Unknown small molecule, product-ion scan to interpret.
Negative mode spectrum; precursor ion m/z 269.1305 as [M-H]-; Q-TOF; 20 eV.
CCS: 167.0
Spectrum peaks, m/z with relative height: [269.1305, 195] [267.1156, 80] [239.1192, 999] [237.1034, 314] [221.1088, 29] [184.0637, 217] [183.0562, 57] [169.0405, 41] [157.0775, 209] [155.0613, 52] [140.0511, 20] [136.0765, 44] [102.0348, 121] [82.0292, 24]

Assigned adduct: [M-H]-. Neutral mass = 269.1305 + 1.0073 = 270.1378 Da.
How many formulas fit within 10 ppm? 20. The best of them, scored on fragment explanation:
C7H20FN6O2P +3.1 ppm, 85%
C16H18N2O2 +3.5 ppm, 100%
C8H22N4O4S +5.9 ppm, 91%
C9H15FN8O +9.2 ppm, 95%
In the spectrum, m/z 221.1088 is attributed to C15H13N2- from C16H18N2O2, which C9H15FN8O cannot reproduce.
Fragment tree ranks C16H18N2O2 first (+3.5 ppm, RDBE 9).
Fragment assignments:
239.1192 C15H15N2O-, loss of formaldehyde (CH2O)
237.1034 C15H13N2O-, loss of CH4O
184.0637 C11H8N2O-, loss of C5H9O
183.0562 C11H7N2O-, loss of C5H10O
157.0775 C10H9N2-, loss of C6H8O2
155.0613 C10H7N2-, loss of C6H10O2
102.0348 C7H4N-, loss of C9H13NO2
Confirmed: N#Cc1cccc(C2(NC(=O)CCC3CCO3)CC2)c1 (C16H18N2O2).
